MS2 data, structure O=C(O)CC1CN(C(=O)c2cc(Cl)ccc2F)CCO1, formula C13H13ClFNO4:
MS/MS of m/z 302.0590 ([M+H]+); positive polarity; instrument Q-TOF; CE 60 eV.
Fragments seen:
{74.0156, 3} [C6H2+] {93.0141, 4} [C6H2F+] {108.9847, 19} {128.9911, 100} [C6H3ClF+]
{156.9860, 55} [C7H3ClFO+] {158.9935, 5}
CCS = 161.2
